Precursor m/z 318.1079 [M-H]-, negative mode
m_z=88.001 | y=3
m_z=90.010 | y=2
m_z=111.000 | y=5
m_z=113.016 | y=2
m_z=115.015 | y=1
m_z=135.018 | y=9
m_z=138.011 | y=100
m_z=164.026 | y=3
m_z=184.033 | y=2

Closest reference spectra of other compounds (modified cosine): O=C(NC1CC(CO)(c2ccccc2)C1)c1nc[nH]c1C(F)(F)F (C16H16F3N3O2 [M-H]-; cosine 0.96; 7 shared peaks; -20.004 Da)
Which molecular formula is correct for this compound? C13H16F3N3O3
Translate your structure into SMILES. C1COCCC12C(O)CC2NC(=O)c1nc[nH]c1C(F)(F)F
Instrument: Bruker timsTOF Pro 2
Collision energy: 60 eV
Collision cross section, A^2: 169.3
